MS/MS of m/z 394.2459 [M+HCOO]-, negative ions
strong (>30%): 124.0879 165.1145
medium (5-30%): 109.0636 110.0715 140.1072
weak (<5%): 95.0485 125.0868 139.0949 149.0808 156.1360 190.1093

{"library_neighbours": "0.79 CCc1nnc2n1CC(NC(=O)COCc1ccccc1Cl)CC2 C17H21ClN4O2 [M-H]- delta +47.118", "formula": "C18H31N5O2", "fragments": "190.1093 C9H12N5-; 165.1145 C8H13N4-; 140.1072 C8H14NO-; 124.0879 C6H10N3-; 110.0715 C5H8N3-", "smiles": "CCc1nc2n(n1)CC(NC(=O)NCC(C)(O)C1CCCCC1)CC2", "name": "1-(2-cyclohexyl-2-hydroxypropyl)-3-{2-ethyl-5H,6H,7H,8H-[1,2,4]triazolo[1,5-a]pyridin-6-yl}urea", "instrument": "Bruker timsTOF Pro 2", "collision_energy": "60 eV", "ccs": "202.4"}
